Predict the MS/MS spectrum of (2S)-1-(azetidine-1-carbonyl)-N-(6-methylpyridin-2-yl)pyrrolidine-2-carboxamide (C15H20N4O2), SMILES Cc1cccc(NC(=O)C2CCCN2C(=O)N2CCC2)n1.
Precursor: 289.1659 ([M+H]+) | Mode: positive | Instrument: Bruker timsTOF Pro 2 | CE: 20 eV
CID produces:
- faint: 84.045 [C4H6NO+] 135.056 [C7H7N2O+]
- moderate: 181.098 [C9H13N2O2+] 289.167 [C15H21N4O2+]
- intense: 153.103 [C8H13N2O+] 232.109 [C12H14N3O2+]
Ion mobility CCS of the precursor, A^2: 168.0
